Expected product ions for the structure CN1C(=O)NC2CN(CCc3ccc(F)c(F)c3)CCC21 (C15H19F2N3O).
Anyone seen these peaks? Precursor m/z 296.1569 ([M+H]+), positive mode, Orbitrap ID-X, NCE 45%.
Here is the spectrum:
265.1149 48 C14H15F2N2O+
239.0990 28 C12H13F2N2O+
222.1091 388 C13H14F2N+
196.0933 33 C11H12F2N+
156.1131 36 C7H14N3O+
141.0510 999 C8H7F2+
125.0709 26 C6H9N2O+
121.0448 71 C8H6F+
95.0729 25 C6H9N+
91.0542 43 C7H7+
82.0651 75 C5H8N+
70.0651 63 C4H8N+
